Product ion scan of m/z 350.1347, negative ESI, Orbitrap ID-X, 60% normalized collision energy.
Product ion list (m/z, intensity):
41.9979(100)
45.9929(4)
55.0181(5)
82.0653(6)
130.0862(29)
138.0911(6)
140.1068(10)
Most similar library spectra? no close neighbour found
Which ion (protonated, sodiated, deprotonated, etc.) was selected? [M-H]-
What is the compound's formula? C16H21N3O6
Determine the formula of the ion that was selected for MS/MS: C16H20N3O6-
Structure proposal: CC(C)CC(NC(=O)CCNC(=O)c1ccc([N+](=O)[O-])cc1)C(=O)O
